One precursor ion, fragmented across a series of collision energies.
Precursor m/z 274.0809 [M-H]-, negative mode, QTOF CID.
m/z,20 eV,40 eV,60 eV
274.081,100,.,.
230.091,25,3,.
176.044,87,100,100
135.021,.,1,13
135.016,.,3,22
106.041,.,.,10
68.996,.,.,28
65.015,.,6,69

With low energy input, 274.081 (C11H11F3N3O2-) is the prominent product ion; with high energy input, 176.044 (C6H5F3N3-) is.
{"fragments": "230.091 C10H11F3N3-, 176.044 C6H5F3N3-, 106.041 C5H4N3-, 68.996 CF3-", "formula": "C11H12F3N3O2", "smiles": "Cc1nc(NCC2(C(=O)O)CC2)cc(C(F)(F)F)n1", "name": "1-({[2-methyl-6-(trifluoromethyl)pyrimidin-4-yl]amino}methyl)cyclopropane-1-carboxylic acid"}
